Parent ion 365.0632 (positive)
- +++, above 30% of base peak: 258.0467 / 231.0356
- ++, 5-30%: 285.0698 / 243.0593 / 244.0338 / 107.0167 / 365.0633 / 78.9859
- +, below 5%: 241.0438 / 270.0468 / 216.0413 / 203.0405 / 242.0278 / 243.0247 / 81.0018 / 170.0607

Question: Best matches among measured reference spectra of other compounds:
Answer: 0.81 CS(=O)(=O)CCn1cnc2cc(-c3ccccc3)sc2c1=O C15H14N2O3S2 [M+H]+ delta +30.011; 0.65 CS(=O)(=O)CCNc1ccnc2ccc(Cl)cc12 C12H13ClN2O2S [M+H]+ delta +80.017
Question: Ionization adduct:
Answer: [M+H]+
Question: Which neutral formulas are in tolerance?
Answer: C15H16Cl2F2N2O2 (+0.6 ppm), C16H16N2O4S2 (+2.1 ppm), C13H15ClF2N4O2S (-3.6 ppm); 159 CHNOPSFCl formulas within 10 ppm
Question: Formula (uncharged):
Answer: C16H16N2O4S2
Question: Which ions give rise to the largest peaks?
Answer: 285.0698 C15H13N2O2S+; 258.0467 C13H10N2O2S+; 243.0593 C13H11N2OS+
Question: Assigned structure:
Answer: c1cc(OC)ccc1-c1cc2ncn(CCS(C)(=O)=O)c(=O)c2s1
Question: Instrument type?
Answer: Bruker timsTOF Pro 2
Question: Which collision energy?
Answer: 40 eV
Question: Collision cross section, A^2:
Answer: 184.6
